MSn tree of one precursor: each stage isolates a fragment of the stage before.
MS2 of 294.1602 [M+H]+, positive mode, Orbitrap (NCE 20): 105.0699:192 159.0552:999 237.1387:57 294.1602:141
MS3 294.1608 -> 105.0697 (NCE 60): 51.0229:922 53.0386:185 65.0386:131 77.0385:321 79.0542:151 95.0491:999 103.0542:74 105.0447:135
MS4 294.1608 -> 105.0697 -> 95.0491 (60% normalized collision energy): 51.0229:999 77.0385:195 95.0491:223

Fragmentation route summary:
C18H20N3O+ -(C10H11N3O)-> C8H9+
formula: C18H19N3O
smiles: Cc1cccc(CN(C)C(=O)c2cnn3ccc(C)cc23)c1
